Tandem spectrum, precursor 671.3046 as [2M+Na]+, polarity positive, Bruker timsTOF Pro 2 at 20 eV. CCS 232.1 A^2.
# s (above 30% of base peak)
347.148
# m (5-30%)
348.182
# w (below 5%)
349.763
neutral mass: 324.1586
formula: C18H20N4O2
precursor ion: C36H40N8NaO4+
fragments: 347.148 C18H20N4NaO2+
